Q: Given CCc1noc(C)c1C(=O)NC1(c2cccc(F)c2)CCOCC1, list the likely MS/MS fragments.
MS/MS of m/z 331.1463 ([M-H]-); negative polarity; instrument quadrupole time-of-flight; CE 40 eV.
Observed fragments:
81.0224 Th / 0.099 <C4H3NO->, 82.0302 Th / 0.327 <C4H4NO->, 83.0507 Th / 0.143 <C5H7O->, 92.0515 Th / 0.465, 95.0301 Th / 0.082 <C6H4F->, 110.0619 Th / 1.000, 123.0201 Th / 0.105 <C5H3N2O2->, 152.0597 Th / 0.123
